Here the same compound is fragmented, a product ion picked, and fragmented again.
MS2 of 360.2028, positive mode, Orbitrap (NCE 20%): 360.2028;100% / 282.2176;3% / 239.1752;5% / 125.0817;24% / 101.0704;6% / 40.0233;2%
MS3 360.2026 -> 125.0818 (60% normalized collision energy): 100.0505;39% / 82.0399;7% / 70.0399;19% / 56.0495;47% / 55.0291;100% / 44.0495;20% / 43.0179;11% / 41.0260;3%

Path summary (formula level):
C18H26N5O3+ -(C13H17NO3)-> C5H9N4+
1. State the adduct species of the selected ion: [M+H]+
2. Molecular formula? C18H25N5O3
3. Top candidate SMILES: COc1ccc(CC(C)CNC(=O)N2CCn3cnnc3C2)cc1OC
